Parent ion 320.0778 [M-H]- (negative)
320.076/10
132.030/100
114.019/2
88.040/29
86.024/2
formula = C15H15NO7
class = Coumarins and derivatives / Hydroxycoumarins
name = Calcein Blue
smiles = Cc1cc(=O)oc2c(CN(CC(=O)O)CC(=O)O)c(O)ccc12
instrument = Orbitrap ID-X
collision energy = NCE 15/20/60 merged
